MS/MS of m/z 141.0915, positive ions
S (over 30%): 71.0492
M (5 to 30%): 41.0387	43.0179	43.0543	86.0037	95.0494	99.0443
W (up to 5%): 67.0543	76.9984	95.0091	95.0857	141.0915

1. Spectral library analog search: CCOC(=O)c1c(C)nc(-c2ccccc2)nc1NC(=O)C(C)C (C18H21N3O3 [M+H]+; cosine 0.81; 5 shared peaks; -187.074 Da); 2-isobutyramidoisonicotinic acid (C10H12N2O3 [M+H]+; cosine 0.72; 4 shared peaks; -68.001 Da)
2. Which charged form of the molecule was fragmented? [M+H-H2O]+
3. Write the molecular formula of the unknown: C8H14O3
4. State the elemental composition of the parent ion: C8H13O2+
5. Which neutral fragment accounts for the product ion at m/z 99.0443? C3H6
6. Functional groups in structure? carboxylic acid
7. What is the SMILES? CC(CC1CCCO1)C(=O)O
8. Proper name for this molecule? 2-methyl-3-(oxolan-2-yl)propanoic Acid
9. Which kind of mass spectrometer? Orbitrap ID-X
10. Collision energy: NCE 30
